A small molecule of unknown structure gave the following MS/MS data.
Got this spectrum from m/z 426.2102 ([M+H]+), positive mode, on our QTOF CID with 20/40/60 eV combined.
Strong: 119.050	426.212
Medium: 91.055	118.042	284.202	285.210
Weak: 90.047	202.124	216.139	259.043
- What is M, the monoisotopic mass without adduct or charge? 425.2025
- Ion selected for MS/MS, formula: C25H32NO3S+
- Formula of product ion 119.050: C8H7O+
- Peaks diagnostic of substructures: 91.055 = benzyl/tropylium
- Give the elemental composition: C25H31NO3S
- Inferred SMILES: O=C(c1cccc(CS(=O)(=O)c2ccccc2)c1)N1CCCC2(CCCCCC2)C1
